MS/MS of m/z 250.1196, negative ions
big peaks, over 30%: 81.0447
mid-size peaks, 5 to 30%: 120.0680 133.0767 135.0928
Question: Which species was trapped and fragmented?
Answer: [M-H]-
Question: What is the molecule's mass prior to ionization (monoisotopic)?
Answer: 251.1270
Question: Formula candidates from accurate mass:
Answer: C12H17N3O3 (-0.5 ppm), C9H18FN3O4 (-5.0 ppm), C12H20ClF2N (+6.5 ppm), C11H22ClNO3 (-7.7 ppm); 8 CHNOPSFCl formulas within 10 ppm
Question: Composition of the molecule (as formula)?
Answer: C12H17N3O3
Question: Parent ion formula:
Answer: C12H16N3O3-
Question: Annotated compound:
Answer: rac-(2R,3R)-1-ethyl-2-(1-methyl-1H-pyrazol-5-yl)-6-oxopiperidine-3-carboxylic acid
Question: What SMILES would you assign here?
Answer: CCN1C(=O)CCC(C(=O)O)C1c1ccnn1C
Question: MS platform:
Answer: Bruker timsTOF Pro 2
Question: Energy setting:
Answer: 40 eV
Question: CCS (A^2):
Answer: 168.9
